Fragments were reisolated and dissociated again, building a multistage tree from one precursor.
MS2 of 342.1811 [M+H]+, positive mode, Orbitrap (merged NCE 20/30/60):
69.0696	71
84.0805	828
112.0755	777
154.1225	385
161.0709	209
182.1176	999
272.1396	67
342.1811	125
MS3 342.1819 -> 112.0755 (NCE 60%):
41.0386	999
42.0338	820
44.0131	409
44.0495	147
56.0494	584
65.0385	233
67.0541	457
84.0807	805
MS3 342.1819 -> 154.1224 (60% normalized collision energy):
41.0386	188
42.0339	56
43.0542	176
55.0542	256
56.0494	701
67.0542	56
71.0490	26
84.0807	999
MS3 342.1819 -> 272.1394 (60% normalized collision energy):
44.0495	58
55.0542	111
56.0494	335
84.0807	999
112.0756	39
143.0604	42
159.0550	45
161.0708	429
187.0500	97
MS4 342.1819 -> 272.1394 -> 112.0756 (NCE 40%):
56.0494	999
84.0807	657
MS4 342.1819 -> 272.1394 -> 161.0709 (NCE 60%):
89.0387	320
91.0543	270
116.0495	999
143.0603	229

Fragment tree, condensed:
C19H24N3O3+ -(C13H14N2O2)-> C6H10NO+
C19H24N3O3+ -(C10H8N2O2)-> C9H16NO+
C19H24N3O3+ -(C4H6O)-> C15H18N3O2+ -(C9H8N2O)-> C6H10NO+
C19H24N3O3+ -(C4H6O)-> C15H18N3O2+ -(C6H9NO)-> C9H9N2O+
formula: C19H23N3O3
smiles: CCCC(=O)N1CCCC(C(=O)Nc2cccc3c(=O)[nH]ccc23)C1
